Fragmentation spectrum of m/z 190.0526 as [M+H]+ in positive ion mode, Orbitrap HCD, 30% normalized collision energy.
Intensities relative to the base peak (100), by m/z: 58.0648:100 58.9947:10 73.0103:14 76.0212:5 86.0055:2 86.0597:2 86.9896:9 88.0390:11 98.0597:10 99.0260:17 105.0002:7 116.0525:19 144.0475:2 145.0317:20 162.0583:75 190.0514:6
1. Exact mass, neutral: 189.0460
2. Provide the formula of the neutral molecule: C7H11NO3S
3. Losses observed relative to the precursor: CO (carbon monoxide) to 162.0583; CH3NO (formamide (or NH3 + CO)) to 145.0317
4. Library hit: (3S)-6,6-dimethyl-5-oxothiomorpholine-3-carboxylic acid
5. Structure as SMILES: CC1(C)SCC(C(=O)O)NC1=O
